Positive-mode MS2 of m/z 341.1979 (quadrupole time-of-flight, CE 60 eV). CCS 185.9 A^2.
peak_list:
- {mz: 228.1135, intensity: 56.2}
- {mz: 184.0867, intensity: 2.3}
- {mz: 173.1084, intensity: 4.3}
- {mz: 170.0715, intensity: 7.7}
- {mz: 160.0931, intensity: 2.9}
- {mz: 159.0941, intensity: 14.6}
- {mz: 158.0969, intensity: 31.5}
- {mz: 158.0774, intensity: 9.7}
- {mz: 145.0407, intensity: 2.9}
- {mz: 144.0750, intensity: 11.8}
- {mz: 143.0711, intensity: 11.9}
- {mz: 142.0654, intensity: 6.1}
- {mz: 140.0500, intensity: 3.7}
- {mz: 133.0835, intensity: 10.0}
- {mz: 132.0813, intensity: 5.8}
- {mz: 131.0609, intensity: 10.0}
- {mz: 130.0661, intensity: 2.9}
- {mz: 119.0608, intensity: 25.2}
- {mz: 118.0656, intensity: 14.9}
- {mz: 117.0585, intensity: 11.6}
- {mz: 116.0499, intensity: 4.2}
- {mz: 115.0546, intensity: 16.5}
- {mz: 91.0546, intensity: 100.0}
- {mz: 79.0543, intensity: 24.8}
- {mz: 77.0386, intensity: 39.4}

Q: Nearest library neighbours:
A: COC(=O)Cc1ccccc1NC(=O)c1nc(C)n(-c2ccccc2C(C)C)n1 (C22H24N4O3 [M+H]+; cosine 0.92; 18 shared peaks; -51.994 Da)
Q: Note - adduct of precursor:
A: [M+H]+
Q: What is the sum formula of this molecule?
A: C19H24N4O2
Q: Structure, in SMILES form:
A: Cc1nc(C(=O)NC2C=CC(CO)C2)nn1-c1ccccc1C(C)C
